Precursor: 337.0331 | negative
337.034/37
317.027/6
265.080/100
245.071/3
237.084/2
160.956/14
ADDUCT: [M-H]-
FORMULA: C13H14Cl2F2N2O2
FRAGMENTS: 317.027 C13H12Cl2FN2O2-; 265.080 C13H11F2N2O2-; 160.956 C6H3Cl2O-
SMILES: O=C(c1c(O)cc(Cl)cc1Cl)N1CCN(CC(F)F)CC1
INSTRUMENT: Bruker timsTOF Pro 2
COLLISION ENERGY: 40 eV
CCS: 171.7
